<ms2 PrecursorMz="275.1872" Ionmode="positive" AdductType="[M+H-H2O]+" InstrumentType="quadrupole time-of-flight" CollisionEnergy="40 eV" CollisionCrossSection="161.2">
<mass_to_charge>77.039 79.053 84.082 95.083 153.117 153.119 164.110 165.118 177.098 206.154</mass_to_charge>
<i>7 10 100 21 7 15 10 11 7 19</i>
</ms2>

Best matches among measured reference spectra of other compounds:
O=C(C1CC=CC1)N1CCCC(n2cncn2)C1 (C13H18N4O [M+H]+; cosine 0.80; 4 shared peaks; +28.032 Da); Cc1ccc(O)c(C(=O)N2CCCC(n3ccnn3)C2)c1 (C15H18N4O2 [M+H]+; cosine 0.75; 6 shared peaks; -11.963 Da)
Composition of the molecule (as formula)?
C15H24N4O2
Determine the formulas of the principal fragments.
206.154 C13H20NO+; 84.082 C5H10N+; 79.053 C6H7+
From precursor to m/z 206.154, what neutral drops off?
C2H3N3
Rings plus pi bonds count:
6
Compound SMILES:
c1cn(C2CCCN(C(=O)CC3CCCCC3O)C2)nn1
